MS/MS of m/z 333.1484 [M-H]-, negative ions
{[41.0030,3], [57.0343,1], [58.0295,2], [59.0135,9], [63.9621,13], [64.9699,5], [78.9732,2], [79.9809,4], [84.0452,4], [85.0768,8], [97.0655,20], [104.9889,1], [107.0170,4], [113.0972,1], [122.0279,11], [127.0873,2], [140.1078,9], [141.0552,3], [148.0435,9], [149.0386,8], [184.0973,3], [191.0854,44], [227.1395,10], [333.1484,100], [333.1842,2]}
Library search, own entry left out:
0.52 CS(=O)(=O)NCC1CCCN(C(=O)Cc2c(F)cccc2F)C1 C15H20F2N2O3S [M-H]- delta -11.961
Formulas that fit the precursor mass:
C14H26N2O5S (-1.7 ppm), C14H23F5O3 (-3.2 ppm), C14H24ClFN4O2 (-4.5 ppm); 24 CHNOPSFCl formulas within 5 ppm
MolecularFormula:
C14H26N2O5S
Q: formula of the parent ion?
C14H25N2O5S-
Which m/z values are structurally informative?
59.0135 = acetate or sugar cross-ring ion
Proposed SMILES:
CCCS(=O)(=O)N1CCN(C(=O)CC(C)(C)CC(=O)O)CC1
Instrument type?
Orbitrap ID-X
Which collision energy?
stepped or merged NCE 20/45/60
